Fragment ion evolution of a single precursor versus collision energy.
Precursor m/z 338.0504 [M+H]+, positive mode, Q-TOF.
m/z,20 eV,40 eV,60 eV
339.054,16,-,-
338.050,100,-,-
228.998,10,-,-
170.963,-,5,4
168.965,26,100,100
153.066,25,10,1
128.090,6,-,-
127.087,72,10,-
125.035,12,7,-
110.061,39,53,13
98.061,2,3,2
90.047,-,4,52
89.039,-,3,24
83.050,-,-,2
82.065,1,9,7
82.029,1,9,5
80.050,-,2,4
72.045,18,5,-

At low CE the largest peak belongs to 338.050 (C14H17BrN3O2+); by high CE, 168.965 (C7H6Br+) is largest.
{"formula": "C14H16BrN3O2", "smiles": "CCc1cc(CNC(=O)NCc2cccc(Br)c2)on1"}
